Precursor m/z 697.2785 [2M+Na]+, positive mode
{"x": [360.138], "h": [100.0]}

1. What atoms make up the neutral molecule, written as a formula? C16H23N3O3S
2. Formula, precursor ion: C32H46N6NaO6S2+
3. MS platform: Bruker timsTOF Pro 2
4. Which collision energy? 20 eV
5. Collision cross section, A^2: 264.8
